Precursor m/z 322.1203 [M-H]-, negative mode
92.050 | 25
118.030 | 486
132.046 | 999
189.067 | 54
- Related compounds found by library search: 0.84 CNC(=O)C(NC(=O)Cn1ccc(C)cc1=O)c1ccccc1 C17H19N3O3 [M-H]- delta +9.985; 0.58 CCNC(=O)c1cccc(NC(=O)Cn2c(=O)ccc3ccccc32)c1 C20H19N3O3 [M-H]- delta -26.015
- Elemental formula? C18H17N3O3
- Proposed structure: CCNC(=O)c1cccc(NC(=O)c2cc3nc(C)ccc3o2)c1
- Instrument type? Bruker timsTOF Pro 2
- Energy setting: 40 eV
- Collision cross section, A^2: 187.5
